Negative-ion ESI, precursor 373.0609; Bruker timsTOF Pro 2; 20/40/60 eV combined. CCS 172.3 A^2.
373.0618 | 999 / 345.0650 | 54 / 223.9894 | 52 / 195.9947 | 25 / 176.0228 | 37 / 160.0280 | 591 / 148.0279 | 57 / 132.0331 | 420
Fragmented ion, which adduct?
[M-H]-
Provide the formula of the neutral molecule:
C16H14N4O5S
MS2 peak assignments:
345.0650 C15H13N4O4S-; 132.0331 C7H4N2O-
Name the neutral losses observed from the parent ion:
CO (carbon monoxide) to 345.0650
Inferred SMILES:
CNC(=O)c1ccc(NS(=O)(=O)c2ccc3[nH]c(=O)c(=O)[nH]c3c2)cc1
